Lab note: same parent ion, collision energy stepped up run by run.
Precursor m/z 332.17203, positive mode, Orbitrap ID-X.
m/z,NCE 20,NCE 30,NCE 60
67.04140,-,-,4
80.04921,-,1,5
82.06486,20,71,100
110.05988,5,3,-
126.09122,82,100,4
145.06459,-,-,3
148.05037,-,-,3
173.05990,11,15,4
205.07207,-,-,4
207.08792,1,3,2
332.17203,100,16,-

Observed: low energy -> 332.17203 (C16H22N5O3+) base peak; high energy -> 82.06486 (C5H8N+) base peak.
{"adduct": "[M+H]+", "fragments": "126.09122 C7H12NO+; 82.06486 C5H8N+", "formula": "C16H21N5O3", "smiles": "Cn1c(=O)c2cc(NC(=O)CCC3CCNC3)cnc2n(C)c1=O"}
